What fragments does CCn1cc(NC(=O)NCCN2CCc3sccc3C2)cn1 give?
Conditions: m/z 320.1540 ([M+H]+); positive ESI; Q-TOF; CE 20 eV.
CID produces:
73.0766 / 0.028 C3H9N2+
138.0670 / 0.021 C6H8N3O+
166.0692 / 0.092 C9H12NS+
181.1090 / 0.732 C8H13N4O+
183.0960 / 0.695 C9H15N2S+
209.0755 / 0.112 C10H13N2OS+
210.1359 / 0.183 C9H16N5O+
320.1545 / 1.000 C15H22N5OS+
